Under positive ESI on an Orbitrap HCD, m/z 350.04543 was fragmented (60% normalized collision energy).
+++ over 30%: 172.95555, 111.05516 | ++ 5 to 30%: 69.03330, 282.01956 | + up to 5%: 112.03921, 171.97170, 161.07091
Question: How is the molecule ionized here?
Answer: [M+H]+
Question: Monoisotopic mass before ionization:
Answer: 349.0385
Question: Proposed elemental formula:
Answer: C16H13Cl2N3O2
Question: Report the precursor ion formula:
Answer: C16H14Cl2N3O2+
Question: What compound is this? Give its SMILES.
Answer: O=C(Nc1ccnc(NC(=O)C2CC2)c1)c1c(Cl)cccc1Cl
